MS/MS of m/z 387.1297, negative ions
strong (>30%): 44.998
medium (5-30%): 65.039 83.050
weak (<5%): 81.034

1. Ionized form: [M+HCOO]-
2. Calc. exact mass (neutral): 342.1315
3. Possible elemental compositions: C12H27ClN4OS2 (0.0 ppm), C16H22O8 (+0.1 ppm), C19H25Cl2F (-0.7 ppm), C15H20F2N4OS (-3.2 ppm); 34 CHNOPSFCl formulas within 5 ppm
4. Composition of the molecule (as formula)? C16H22O8
5. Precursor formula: C17H23O10-
6. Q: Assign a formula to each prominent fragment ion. 83.050 C5H7O-, 65.039 C5H5-, 44.998 CHO2-
7. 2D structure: CC(=O)OC(C)C(C=CC(O)C(O)C1CC=CC(=O)O1)OC(C)=O
8. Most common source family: Lamiaceae
9. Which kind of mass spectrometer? Orbitrap ID-X
10. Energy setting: NCE 60%
